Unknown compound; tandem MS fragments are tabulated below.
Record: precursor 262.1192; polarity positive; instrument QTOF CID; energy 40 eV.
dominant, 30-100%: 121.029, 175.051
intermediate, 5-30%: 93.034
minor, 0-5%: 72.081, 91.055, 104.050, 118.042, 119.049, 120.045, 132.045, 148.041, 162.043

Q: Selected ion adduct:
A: [M+H]+
Q: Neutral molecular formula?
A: C13H15N3O3
Q: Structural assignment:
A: C(C)CNC(=O)COc1ccccc1-c1nnco1
